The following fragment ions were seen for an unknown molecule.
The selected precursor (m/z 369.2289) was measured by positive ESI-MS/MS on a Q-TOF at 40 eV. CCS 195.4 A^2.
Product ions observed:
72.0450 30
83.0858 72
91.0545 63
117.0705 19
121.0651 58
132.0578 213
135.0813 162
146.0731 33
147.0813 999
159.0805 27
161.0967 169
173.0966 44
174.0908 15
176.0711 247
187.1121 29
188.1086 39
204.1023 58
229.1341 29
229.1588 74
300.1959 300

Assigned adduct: [M+H]+. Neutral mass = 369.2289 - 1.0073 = 368.2216 Da.
41 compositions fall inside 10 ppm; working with C21H28N4O2 (+1.1 ppm; RDBE 10).
Identify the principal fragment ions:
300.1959 C19H26NO2+, loss of C2H3N3
176.0711 C10H10NO2+, loss of C11H19N3
161.0967 C11H13O+, loss of C10H16N4O
147.0813 C10H11O+, loss of C11H18N4O
135.0813 C9H11O+, loss of C12H18N4O
Result: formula C21H28N4O2, SMILES COc1ccc2c(c1)CN(C(=O)CCn1ccnn1)C(C1CCCCC1)C2
